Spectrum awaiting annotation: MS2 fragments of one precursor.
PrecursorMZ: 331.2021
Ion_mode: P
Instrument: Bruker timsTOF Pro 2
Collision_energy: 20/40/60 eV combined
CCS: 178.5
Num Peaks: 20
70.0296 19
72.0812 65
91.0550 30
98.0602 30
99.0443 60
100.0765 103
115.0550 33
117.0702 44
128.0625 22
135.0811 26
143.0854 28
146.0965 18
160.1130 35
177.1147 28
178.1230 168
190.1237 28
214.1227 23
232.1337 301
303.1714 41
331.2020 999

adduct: [M+H]+
formula: C19H26N2O3
smiles: CC1(c2ccccc2)CN(C(=O)C2CN(C3CCOC3)C2)CCO1
